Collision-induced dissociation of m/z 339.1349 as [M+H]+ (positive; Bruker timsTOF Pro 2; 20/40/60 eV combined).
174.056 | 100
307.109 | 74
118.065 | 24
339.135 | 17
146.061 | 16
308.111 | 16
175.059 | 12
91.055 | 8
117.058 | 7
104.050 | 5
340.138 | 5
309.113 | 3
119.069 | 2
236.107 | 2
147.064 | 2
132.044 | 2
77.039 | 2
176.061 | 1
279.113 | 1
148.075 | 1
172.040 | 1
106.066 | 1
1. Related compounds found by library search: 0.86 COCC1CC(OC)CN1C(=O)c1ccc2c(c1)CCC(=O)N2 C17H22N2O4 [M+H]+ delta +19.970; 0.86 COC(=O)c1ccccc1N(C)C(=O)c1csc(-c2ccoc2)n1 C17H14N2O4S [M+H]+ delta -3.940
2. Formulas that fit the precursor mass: C19H18N2O4 (+2.9 ppm), C17H23FN2S2 (-3.1 ppm), C7H18F4N8OS (+4.7 ppm), C11H22N4O6S (+4.8 ppm), C9H22N8O2S2 (-9.1 ppm); 70 CHNOPSFCl formulas within 10 ppm
3. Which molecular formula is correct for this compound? C19H18N2O4
4. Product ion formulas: 307.109 C18H15N2O3+, 174.056 C10H8NO2+, 146.061 C9H8NO+, 118.065 C8H8N+, 117.058 C8H7N+, 104.050 C7H6N+, 91.055 C7H7+
5. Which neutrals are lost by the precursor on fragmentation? CH4O (methanol) to 307.109
6. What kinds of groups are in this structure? ester, amide, lactam, methoxy, benzene ring
7. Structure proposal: COC(=O)c1ccc(C)c(NC(=O)c2ccc3c(c2)CCC(=O)N3)c1
